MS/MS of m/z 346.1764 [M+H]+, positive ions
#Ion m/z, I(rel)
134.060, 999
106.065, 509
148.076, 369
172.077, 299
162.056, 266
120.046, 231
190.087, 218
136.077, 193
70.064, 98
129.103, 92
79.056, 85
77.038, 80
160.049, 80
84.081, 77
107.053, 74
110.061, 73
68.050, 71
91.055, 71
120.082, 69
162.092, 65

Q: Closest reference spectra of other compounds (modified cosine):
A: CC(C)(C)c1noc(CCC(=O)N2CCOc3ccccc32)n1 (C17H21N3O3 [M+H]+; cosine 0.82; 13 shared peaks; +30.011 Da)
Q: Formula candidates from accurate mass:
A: C18H23N3O4 (+0.8 ppm), C19H24FN3S (+4.7 ppm), C14H19N9O2 (+8.6 ppm), C10H24FN5O7 (+9.1 ppm); 48 CHNOPSFCl formulas within 10 ppm
Q: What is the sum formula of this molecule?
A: C18H23N3O4
Q: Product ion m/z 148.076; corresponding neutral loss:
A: C9H14N2O3
Q: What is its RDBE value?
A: 9
Q: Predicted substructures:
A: amide; lactam; benzene ring
Q: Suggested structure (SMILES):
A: O=C(CCC(=O)N1CCOc2ccccc21)NC1CCCCNC1=O
Q: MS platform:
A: Bruker timsTOF Pro 2
Q: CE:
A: 60 eV
Q: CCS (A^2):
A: 257.8
